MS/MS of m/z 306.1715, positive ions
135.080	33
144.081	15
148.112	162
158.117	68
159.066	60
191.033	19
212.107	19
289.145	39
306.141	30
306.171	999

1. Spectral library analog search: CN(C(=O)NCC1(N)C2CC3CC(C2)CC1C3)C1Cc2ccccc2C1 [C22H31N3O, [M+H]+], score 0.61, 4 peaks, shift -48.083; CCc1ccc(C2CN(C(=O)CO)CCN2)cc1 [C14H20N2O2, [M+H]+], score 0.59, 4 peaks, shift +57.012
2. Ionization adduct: [M+H]+
3. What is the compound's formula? C18H19N5
4. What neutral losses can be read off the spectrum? H3N (ammonia) to 289.145
5. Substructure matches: guanidine; benzene ring; imidazole
6. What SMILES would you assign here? CC(C)c1ccc(C2N=C(N)Nc3nc4ccccc4n32)cc1
7. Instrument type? Orbitrap ID-X
8. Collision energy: 20% (normalized)
